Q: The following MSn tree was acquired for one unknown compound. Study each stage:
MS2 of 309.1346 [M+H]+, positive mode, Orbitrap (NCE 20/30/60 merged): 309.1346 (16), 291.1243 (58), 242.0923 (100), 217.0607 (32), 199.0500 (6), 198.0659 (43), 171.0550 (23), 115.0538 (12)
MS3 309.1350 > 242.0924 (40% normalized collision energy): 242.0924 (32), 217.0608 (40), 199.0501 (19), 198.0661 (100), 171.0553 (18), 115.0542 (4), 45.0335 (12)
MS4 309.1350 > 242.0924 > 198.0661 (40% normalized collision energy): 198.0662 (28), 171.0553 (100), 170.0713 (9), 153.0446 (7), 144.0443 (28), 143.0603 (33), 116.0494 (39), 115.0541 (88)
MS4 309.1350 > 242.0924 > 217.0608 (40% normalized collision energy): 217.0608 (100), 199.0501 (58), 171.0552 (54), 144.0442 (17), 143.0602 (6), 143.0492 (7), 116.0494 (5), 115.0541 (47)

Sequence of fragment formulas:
C17H17N4O2+ -(C4H5N)-> C13H12N3O2+ -(C2H4O)-> C11H8N3O+
Q: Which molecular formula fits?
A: C17H16N4O2
Q: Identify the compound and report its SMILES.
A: O=C(NCCn1cccc1)c1[nH]nc2c1COc1ccccc1-2
